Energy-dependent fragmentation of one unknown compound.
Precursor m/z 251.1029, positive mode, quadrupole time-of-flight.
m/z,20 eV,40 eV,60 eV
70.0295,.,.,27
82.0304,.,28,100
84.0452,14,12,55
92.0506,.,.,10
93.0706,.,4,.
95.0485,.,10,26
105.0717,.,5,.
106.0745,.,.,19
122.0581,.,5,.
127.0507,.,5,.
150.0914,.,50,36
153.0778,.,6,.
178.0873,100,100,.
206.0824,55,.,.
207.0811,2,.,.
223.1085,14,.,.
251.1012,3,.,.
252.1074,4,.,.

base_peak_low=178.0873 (C10H12NO2+); base_peak_high=82.0304 (C4H4NO+)
adduct	[M+H]+
fragments	223.1085 C11H15N2O3+, 206.0824 C11H12NO3+, 178.0873 C10H12NO2+, 150.0914 C9H12NO+, 95.0485 C6H7O+, 84.0452 C4H6NO+, 82.0304 C4H4NO+, 70.0295 C3H4NO+
formula	C12H14N2O4
smiles	O=C1CCC(N2C(=O)C3CCCC3C2=O)C(=O)N1
